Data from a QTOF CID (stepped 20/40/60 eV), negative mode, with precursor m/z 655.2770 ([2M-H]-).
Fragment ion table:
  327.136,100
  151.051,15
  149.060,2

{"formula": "C18H20N2O4", "precursor_ion": "C36H39N4O8-", "fragments": "327.136 C18H19N2O4-, 151.051 C7H7N2O2-", "smiles": "CC(NC(=O)c1ccn(C)c(=O)c1)C(Cc1ccccc1)C(=O)O"}
